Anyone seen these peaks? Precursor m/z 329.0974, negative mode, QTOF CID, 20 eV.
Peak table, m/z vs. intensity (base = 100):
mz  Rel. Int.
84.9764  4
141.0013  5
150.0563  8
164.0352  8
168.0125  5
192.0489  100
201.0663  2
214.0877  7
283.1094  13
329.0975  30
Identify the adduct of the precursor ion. [M-H]-
Candidate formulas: C15H12F2N6O (+1.9 ppm), C17H18N2O3S (+2.6 ppm), C14H14N6O4 (-9.0 ppm); 75 CHNOPSFCl formulas within 10 ppm
MolecularFormula: C17H18N2O3S
What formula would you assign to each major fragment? 283.1094 C16H15N2O3-; 192.0489 C10H10NOS-; 168.0125 C7H6NO2S-; 164.0352 C8H6NO3-; 150.0563 C8H8NO2-
Functional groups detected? amide; thioether; benzene ring; furan
Chemical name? 3-(3-methylfuran-2-carbonyl)-N-(3-methylphenyl)-1,3-thiazolidine-4-carboxamide
Give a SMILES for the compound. Cc1cccc(NC(=O)C2CSCN2C(=O)c2occc2C)c1
